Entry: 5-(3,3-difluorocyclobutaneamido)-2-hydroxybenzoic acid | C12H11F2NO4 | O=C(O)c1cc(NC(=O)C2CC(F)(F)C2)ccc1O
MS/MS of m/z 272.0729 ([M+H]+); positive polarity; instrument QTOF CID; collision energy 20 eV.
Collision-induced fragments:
tall (> 30 %): [234.0569, 252.0677 [C12H11FNO4+]]
medium (5–30 %): [99.0244 [C5H4FO+], 191.0511, 208.0767 [C11H11FNO2+], 214.0503 [C12H8NO3+], 254.0629 [C12H10F2NO3+], 272.0741 [C12H12F2NO4+]]
CCS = 158.6
